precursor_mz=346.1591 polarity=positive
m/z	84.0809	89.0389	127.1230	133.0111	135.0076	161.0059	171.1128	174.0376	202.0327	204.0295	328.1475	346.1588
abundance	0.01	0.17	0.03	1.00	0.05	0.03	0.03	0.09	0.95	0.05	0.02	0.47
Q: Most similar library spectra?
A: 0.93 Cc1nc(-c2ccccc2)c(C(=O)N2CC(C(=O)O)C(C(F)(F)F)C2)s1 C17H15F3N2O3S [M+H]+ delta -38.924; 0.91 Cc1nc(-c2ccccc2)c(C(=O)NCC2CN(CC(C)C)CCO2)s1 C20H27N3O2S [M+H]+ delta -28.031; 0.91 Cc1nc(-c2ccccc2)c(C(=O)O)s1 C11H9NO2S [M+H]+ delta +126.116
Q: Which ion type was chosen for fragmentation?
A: [M+H]+
Q: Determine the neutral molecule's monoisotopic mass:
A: 345.1511
Q: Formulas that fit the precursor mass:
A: C16H17F2N7 (+1.4 ppm), C9H25FN7O2PS (+1.8 ppm), C18H23N3O2S (+2.1 ppm), C23H23NS (-9.6 ppm); 59 CHNOPSFCl formulas within 10 ppm
Q: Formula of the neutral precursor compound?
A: C18H23N3O2S
Q: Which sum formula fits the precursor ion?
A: C18H24N3O2S+
Q: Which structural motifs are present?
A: amide; alcohol; tertiary amine; benzene ring; pyrrolidine; thiazole
Q: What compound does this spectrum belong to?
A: 3-[(dimethylamino)methyl]-1-(2-methyl-4-phenyl-1,3-thiazole-5-carbonyl)pyrrolidin-3-ol
Q: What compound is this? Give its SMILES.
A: Cc1nc(-c2ccccc2)c(C(=O)N2CCC(O)(CN(C)C)C2)s1
Q: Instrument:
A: Bruker timsTOF Pro 2
Q: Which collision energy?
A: stepped 20/40/60 eV
Q: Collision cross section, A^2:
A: 179.6
